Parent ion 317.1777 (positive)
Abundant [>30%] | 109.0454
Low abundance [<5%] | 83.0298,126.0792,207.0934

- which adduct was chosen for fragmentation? [M+H]+
- Molecular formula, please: C17H21FN4O
- What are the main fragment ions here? 109.0454 C7H6F+
- Anyone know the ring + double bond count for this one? 9
- Give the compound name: 1-(3-cyclopropyl-1,2,4-oxadiazol-5-yl)-4-[(2-fluorophenyl)methyl]-1,4-diazepane
- Which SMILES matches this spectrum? Fc1ccccc1CN1CCCN(c2nc(C3CC3)no2)CC1
- MS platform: Bruker timsTOF Pro 2
- Which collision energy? 40 eV
- Collision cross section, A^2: 171.9
